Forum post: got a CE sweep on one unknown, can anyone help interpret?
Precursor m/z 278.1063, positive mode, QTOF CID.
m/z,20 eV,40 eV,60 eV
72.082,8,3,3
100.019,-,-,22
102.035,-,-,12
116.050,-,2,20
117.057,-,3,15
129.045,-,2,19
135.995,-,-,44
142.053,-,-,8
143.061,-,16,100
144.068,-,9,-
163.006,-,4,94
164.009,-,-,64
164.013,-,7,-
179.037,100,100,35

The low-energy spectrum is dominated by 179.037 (C9H8ClN2+), the high-energy spectrum by 143.061 (C9H7N2+).
Question: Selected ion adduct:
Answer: [M+H]+
Question: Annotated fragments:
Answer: 179.037 C9H8ClN2+; 163.006 C8H4ClN2+; 143.061 C9H7N2+; 135.995 C7H3ClN+; 129.045 C8H5N2+; 117.057 C8H7N+; 116.050 C8H6N+; 102.035 C7H4N+
Question: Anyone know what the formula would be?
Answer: C14H16ClN3O
Question: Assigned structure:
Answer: CCN1CCCN(c2ccc(C#N)c(Cl)c2)CC1=O
